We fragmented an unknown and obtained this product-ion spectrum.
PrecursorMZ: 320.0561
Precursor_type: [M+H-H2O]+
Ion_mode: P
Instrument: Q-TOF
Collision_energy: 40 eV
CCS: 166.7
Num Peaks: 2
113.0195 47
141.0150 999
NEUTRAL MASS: 337.0584
PRECURSOR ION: C16H12F2NO2S+
FRAGMENTS: 141.0150 C7H3F2O+, 113.0195 C6H3F2+
FORMULA: C16H13F2NO3S
RDBE: 10
GROUPS: carboxylic acid, amide, benzene ring, thiophene, aryl fluoride
SMILES: O=C(Nc1sc2c(c1C(=O)O)CCCC2)c1c(F)cccc1F
NAME: 2-(2,6-difluorobenzamido)-4,5,6,7-tetrahydro-1-benzothiophene-3-carboxylic acid
